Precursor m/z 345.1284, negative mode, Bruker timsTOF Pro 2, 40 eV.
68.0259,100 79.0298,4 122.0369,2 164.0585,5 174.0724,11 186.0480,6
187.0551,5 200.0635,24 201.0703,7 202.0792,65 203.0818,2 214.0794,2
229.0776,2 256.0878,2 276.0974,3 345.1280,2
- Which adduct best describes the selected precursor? [M-H]-
- Enter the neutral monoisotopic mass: 346.1354
- Formulas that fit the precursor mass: C13H25F2O6P (0.0 ppm), C16H16F2N6O (+0.9 ppm), C17H24ClFO4 (+2.8 ppm), C14H21F2N4O2P (-3.9 ppm); 79 CHNOPSFCl formulas within 10 ppm
- What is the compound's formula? C16H16F2N6O
- Key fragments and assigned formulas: 200.0635 C11H7FN3-, 174.0724 C11H9FN-, 68.0259 C2H2N3-
- Which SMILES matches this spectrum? c1c(F)ccc(F)c1Cn1ncc(C)c1NC(=O)CCn1cncn1
- Library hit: N-{1-[(2,5-difluorophenyl)methyl]-4-methyl-1H-pyrazol-5-yl}-3-(1H-1,2,4-triazol-1-yl)propanamide
